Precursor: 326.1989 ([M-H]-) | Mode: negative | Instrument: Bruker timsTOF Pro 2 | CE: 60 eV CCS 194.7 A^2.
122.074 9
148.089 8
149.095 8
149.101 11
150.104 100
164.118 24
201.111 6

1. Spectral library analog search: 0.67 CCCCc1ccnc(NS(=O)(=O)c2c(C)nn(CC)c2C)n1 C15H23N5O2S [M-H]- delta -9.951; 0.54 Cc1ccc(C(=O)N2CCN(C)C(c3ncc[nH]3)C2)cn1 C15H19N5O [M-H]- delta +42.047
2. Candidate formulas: C18H25N5O (+0.8 ppm), C15H26FN5O2 (-2.7 ppm), C16H30N3O2P (-4.2 ppm), C18H30FNOS (+9.1 ppm); 19 CHNOPSFCl formulas within 10 ppm
3. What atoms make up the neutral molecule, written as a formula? C18H25N5O
4. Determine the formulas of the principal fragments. 164.118 C9H14N3-; 150.104 C8H12N3-; 148.089 C8H10N3-; 122.074 C6H8N3-
5. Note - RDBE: 9
6. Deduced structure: Cc1cc(N2CCN(C(=O)c3c[nH]cc3C)CC2)nc(C(C)C)n1
7. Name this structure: 4-methyl-6-[4-(4-methyl-1H-pyrrole-3-carbonyl)piperazin-1-yl]-2-(propan-2-yl)pyrimidine
